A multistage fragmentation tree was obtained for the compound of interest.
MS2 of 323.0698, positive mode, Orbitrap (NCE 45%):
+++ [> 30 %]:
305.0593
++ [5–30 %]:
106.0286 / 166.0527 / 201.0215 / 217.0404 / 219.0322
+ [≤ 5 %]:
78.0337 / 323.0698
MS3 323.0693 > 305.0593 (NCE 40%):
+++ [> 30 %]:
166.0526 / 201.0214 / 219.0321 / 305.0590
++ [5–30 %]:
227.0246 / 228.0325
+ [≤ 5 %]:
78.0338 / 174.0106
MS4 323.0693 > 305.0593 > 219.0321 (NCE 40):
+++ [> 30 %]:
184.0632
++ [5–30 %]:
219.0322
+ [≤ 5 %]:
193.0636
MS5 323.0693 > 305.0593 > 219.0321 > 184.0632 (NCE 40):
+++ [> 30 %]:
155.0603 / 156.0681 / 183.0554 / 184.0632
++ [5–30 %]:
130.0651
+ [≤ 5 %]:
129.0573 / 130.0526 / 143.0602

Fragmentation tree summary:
C17H12ClN4O+ -(H2O)-> C17H10ClN4+
1. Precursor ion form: [M+H]+
2. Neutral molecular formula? C17H11ClN4O
3. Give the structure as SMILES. c12cc(Cl)cc(NC(=O)c3cccnc3)c1[nH]c1cnccc12
